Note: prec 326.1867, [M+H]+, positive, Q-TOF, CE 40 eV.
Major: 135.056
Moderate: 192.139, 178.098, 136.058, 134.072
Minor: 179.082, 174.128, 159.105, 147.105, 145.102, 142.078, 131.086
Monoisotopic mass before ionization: 325.1790. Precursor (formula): C19H24N3O2+. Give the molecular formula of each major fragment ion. 192.139 C12H18NO+, 179.082 C9H11N2O2+, 178.098 C9H12N3O+, 174.128 C12H16N+, 159.105 C11H13N+, 135.056 C7H7N2O+, 134.072 C7H8N3+, 131.086 C10H11+. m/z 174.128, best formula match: C12H16N+. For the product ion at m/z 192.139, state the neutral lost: C7H6N2O. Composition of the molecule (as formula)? C19H23N3O2. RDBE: 10. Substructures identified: amide, benzene ring, morpholine, pyrazole. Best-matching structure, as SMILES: Cc1ccc(C2CN(C(=O)c3n[nH]c4c3CCC4)CCO2)c(C)c1.
